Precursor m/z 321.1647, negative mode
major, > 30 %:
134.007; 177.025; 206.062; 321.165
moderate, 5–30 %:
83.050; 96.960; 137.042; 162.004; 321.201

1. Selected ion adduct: [M-H]-
2. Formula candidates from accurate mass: C17H26N2O2S (+1.5 ppm), C14H24F6O (-3.6 ppm), C12H27ClN6S (+4.1 ppm); 29 CHNOPSFCl formulas within 10 ppm
3. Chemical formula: C17H26N2O2S
4. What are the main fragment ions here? 177.025 C9H7NOS-; 137.042 C8H9S-; 83.050 C5H7O-
5. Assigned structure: c1cc(SCC)ccc1C(C)NC(=O)N1CCCC(CO)C1
6. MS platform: Bruker timsTOF Pro 2
7. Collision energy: 20/40/60 eV combined
8. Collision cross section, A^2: 182.2
